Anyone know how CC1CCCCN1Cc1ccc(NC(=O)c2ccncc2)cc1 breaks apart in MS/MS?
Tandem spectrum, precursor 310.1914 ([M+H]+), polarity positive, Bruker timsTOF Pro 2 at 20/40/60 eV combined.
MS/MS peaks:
78.0338	39	C5H4N+
100.1125	18	C6H14N+
105.0449	3	C6H5N2+
106.0292	64	C6H4NO+
107.0497	32
211.0873	100	C13H11N2O+
310.1916	9	C19H24N3O+
